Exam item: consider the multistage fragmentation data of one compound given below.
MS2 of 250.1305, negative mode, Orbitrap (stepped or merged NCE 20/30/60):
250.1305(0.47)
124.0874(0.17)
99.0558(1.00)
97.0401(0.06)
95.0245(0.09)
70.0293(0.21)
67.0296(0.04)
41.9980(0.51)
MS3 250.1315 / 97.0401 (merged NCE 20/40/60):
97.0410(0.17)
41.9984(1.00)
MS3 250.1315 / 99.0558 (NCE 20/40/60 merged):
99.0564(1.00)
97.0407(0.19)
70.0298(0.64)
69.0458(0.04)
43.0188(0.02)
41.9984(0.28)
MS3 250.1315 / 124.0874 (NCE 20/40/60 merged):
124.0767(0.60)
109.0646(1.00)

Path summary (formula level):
C11H16N5O2-, minus C7H11N3O gives C4H5N2O-
C11H16N5O2-, minus C7H9N3O gives C4H7N2O-
C11H16N5O2-, minus C5H6N2O2 gives C6H10N3-
Adduct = [M-H]-
Formula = C11H17N5O2
Smiles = CCc1nn(C)cc1NC(=O)N1CCNC(=O)C1
